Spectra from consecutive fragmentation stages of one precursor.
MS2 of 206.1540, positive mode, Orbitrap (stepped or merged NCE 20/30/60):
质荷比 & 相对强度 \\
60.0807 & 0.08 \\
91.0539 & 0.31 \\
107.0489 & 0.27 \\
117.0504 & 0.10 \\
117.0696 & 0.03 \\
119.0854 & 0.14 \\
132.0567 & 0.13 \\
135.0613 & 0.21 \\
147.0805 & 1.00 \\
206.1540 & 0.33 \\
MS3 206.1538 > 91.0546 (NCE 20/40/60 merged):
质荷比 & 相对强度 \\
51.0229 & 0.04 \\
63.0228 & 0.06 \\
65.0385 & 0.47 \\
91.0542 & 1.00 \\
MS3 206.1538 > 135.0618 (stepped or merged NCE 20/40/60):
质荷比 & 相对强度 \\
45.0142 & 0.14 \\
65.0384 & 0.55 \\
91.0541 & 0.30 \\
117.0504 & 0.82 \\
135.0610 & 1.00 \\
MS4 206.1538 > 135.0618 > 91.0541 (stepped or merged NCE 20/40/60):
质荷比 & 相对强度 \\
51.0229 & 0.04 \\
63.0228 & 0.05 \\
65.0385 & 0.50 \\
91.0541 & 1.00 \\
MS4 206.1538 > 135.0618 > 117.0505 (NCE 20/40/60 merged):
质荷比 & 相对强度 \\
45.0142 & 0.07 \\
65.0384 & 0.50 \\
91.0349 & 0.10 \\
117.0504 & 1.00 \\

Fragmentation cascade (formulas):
C13H20NO+ -(C6H13NO)-> C7H7+
ADDUCT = [M+H]+
FORMULA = C13H19NO
SMILES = CCCNC1CCc2c(O)cccc2C1
